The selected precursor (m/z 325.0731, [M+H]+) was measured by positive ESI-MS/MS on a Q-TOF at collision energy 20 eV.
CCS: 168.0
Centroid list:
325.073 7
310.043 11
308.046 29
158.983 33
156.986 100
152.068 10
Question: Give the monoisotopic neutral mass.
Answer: 324.0653
Question: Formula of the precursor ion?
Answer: C13H14ClF4N2O+
Question: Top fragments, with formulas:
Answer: 308.046 C13H11ClF4NO+, 156.986 C7H3ClFO+, 152.068 C6H9F3N+
Question: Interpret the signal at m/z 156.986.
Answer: C7H3ClFO+
Question: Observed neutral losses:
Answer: H3N (ammonia) to 308.046
Question: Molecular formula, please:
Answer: C13H13ClF4N2O
Question: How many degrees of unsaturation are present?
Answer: 6
Question: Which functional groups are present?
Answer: amide, primary amine, benzene ring, piperidine, trifluoromethyl, aryl fluoride, aryl chloride
Question: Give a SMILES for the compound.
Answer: NC1CCC(C(F)(F)F)N(C(=O)c2cccc(F)c2Cl)C1
